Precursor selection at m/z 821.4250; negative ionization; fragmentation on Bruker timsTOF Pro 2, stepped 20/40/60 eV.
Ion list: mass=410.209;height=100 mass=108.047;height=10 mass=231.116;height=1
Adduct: [2M-H]-
Precursor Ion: C46H57N6O8-
Fragments: 410.209 C23H28N3O4-; 108.047 C6H6NO-
Formula: C23H29N3O4
Smiles: c1ccc(O)c(NC(=O)C2CCN(CC(=O)N(C)Cc3cccc(OC)c3)CC2)c1
Name: N-(2-hydroxyphenyl)-1-({[(3-methoxyphenyl)methyl](methyl)carbamoyl}methyl)piperidine-4-carboxamide
